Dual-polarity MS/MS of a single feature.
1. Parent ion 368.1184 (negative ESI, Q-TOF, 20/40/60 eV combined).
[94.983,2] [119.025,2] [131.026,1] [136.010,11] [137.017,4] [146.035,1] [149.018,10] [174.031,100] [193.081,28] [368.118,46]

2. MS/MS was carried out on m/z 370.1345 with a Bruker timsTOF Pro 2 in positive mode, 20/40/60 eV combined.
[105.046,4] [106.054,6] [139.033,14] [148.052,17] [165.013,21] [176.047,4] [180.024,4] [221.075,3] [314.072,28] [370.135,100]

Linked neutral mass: 369.1257 from 368.1184 as [M-H]-, 369.1272 from 370.1345 as [M+H]+
formula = C18H19N5O2S
fragments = from the [M-H]- precursor, 193.081 C10H13N2S-; 174.031 C8H4N3O2-; 149.018 C7H5N2S-; 137.017 C6H5N2S-; 136.010 C6H4N2S-
smiles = Cc1nn(CC(C)C)c2sc(C(=O)Nc3ccc4[nH]c(=O)[nH]c4c3)cc12
